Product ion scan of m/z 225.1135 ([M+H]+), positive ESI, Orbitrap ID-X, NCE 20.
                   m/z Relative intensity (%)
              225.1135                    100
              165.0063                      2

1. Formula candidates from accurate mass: C13H12N4 (+0.1 ppm), C9H17FO5 (+1.0 ppm), C10H13FN4O (-5.0 ppm); 4 CHNOPSFCl formulas within 5 ppm
2. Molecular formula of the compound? C13H12N4
3. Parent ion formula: C13H13N4+
